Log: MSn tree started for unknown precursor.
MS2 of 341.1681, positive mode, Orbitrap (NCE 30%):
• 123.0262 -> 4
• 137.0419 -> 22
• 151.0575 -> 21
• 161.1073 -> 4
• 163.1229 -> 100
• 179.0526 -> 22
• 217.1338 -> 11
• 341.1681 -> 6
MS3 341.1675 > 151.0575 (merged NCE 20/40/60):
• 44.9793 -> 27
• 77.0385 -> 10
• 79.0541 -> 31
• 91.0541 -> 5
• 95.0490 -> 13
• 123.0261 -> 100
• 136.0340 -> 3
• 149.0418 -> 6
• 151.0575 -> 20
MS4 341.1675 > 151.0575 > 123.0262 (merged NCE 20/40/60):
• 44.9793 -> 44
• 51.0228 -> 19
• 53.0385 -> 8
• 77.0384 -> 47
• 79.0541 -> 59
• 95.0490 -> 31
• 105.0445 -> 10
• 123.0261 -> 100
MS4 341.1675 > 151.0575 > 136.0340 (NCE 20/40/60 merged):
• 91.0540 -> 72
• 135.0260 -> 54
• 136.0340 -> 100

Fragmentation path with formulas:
C20H25N2OS+ -(C11H14N2O)-> C9H11S+ -(C2H4)-> C7H7S+
C20H25N2OS+ -(C11H14N2O)-> C9H11S+ -(CH3)-> C8H8S+
So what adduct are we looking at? [M+H]+. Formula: C20H24N2OS. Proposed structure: Cc1ccc(SCCC(=O)N2CCN(c3ccccc3)CC2)cc1. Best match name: 3-(4-methylphenyl)sulfanyl-1-(4-phenylpiperazin-1-yl)propan-1-one.
